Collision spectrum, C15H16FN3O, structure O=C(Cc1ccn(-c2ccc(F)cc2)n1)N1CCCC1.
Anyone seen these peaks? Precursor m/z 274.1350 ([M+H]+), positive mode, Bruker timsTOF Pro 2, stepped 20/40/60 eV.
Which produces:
strong [over 30%]	175.068 [C10H8FN2+], 274.136 [C15H17FN3O+]
medium [5 to 30%]	72.082 [C4H10N+], 95.030 [C6H4F+], 135.049, 148.057
weak [up to 5%]	75.024, 101.039, 122.041, 128.051, 134.041
CCS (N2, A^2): 164.1
